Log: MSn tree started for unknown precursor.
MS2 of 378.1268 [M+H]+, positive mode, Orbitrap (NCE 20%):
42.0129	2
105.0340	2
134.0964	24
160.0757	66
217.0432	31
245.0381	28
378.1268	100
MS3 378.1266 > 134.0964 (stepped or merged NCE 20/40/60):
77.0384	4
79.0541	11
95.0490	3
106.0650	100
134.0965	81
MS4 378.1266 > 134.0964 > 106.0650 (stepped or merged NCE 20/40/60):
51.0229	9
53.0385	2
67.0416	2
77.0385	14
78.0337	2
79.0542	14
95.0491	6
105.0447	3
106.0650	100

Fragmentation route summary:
C21H20N3O2S+ -(C12H8N2O2S)-> C9H12N+ -(C2H4)-> C7H8N+
FORMULA: C21H19N3O2S
SMILES: O=C(Nc1nc(CC(=O)N2CCCc3ccccc32)cs1)c1ccccc1
